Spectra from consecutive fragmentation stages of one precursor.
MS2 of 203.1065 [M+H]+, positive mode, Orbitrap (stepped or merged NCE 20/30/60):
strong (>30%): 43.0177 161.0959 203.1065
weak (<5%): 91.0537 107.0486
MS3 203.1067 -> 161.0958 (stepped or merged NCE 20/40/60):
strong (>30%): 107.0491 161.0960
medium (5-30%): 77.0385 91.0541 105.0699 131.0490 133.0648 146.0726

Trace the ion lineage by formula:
C13H15O2+ -(C2H2O)-> C11H13O+
{"formula": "C13H14O2", "class": "Benzopyrans", "np_class": "Terpenoids; Meroterpenoids", "smiles": "CC(=O)c1ccc2c(c1)C=CC(C)(C)O2", "name": "Demethoxyencecalin", "main_family": "Asteraceae"}
